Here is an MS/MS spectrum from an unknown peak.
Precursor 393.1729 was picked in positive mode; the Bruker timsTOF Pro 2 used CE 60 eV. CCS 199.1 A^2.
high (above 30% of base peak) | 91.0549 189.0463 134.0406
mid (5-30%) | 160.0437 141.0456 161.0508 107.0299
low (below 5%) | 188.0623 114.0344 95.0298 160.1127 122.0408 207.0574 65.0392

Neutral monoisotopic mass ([M+H]+): 393.1729 - 1.0073 = 392.1656 Da
Of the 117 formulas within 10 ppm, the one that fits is C22H21FN4O2 (+2.0 ppm, RDBE 14).
Here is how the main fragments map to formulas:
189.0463 C10H6FN2O+, loss of C12H16N2O
188.0623 C10H7FN3+, loss of C12H15NO2
161.0508 C9H6FN2+, loss of C13H16N2O2
160.0437 C9H5FN2+, loss of C13H17N2O2
114.0344 C8H4N+, loss of C14H18FN3O2
Match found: C22H21FN4O2 / C1CC(NC(=O)c2ccn(-c3ccccc3F)n2)C(=O)N(Cc2ccccc2)C1
